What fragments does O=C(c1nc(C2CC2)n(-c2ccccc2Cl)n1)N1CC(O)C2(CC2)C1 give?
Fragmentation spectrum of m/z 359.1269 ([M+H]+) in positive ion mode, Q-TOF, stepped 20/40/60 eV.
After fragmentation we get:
#m/z	Intensität	Zuordnung
246.044	100	C12H9ClN3O+
359.127	66	C18H20ClN4O2+
151.006	38
341.117	35	C18H18ClN4O+
99.000	12
111.000	12	C6H4Cl+
139.006	6
264.055	5
179.001	5
275.070	3	C13H12ClN4O+
122.061	3	C7H8NO+
263.071	3	C12H12ClN4O+
220.064	2	C11H11ClN3+
